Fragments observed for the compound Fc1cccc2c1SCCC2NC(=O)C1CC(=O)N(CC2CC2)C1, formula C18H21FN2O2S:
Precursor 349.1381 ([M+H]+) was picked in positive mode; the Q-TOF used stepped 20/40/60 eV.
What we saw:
strong (>30%): 134.053 [C9H7F+] 167.033 [C9H8FS+]
medium (5-30%): 123.061 [C8H8F+] 129.066 [C5H9N2O2+] 133.045 [C9H6F+] 152.010 [C8H5FS+] 183.113 [C9H15N2O2+] 349.138 [C18H22FN2O2S+]
Collision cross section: 187.2
